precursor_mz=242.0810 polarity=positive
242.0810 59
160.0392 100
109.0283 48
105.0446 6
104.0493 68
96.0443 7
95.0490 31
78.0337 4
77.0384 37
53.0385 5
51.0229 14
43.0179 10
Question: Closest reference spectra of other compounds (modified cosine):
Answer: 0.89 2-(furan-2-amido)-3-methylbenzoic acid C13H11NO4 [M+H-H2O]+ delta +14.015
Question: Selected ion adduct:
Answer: [M+H-H2O]+
Question: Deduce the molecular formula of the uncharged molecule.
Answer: C14H13NO4
Question: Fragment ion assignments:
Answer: 160.0392 C9H6NO2+, 109.0283 C6H5O2+, 104.0493 C7H6N+
Question: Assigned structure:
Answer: Cc1cccc(C(=O)O)c1NC(=O)c1ccoc1C
Question: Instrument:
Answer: Orbitrap ID-X, MSn scans merged into one pseudo-MS2
Question: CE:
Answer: NCE 20/30/40/60 merged
